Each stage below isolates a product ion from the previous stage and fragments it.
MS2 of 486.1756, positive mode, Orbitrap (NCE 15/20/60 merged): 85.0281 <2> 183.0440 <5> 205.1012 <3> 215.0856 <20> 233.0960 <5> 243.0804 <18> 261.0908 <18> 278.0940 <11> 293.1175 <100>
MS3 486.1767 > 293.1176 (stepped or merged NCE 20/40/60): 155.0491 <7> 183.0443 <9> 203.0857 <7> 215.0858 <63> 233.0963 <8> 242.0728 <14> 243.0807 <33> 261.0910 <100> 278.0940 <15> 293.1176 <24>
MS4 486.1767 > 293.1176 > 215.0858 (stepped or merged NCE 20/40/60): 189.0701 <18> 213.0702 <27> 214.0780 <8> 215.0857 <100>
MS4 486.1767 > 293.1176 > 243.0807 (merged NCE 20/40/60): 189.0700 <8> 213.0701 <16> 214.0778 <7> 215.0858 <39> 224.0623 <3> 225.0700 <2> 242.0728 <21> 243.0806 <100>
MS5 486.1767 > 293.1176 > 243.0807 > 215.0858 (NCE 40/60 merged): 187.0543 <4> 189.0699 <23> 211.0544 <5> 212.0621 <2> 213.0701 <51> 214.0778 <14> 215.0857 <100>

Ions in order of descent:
C25H28NO9+ -(C6H11NO6)-> C19H17O3+ -(C2H6O3)-> C17H11+
C25H28NO9+ -(C6H11NO6)-> C19H17O3+ -(CH6O2)-> C18H11O+ -(CO)-> C17H11+
1. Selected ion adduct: [M+NH4]+
2. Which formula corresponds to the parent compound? C25H24O9
3. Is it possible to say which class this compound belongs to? Terphenyls
4. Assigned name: Echoside B
5. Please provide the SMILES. COc1c(-c2ccccc2)cc(OC2OC(C(=O)O)C(O)C(O)C2O)c(-c2ccccc2)c1O
6. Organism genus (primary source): Streptomyces
